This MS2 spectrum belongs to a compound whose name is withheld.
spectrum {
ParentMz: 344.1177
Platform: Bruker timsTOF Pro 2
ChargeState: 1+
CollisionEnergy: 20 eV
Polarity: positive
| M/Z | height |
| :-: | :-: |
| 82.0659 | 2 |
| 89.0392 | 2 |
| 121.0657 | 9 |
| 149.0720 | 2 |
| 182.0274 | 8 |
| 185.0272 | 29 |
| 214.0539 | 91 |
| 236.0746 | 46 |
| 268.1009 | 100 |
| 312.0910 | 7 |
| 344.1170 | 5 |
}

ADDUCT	[M+H]+
FORMULA	C15H21NO6S
SMILES	N1(S(=O)(=O)c2cccc(COC)c2)CCC(OCC(=O)O)CC1
